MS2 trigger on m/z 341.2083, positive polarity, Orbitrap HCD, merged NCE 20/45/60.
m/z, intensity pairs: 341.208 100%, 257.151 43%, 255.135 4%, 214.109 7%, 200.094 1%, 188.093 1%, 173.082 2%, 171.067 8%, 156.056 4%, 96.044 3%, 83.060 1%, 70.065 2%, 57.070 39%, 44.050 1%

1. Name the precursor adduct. [M+H]+
2. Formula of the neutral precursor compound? C18H24N6O
3. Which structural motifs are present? amide, aniline nitrogen, pyridine, piperazine
4. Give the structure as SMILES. CC(C)(C)C(=O)N1CCN(c2ccc(Nc3ccccn3)nn2)CC1
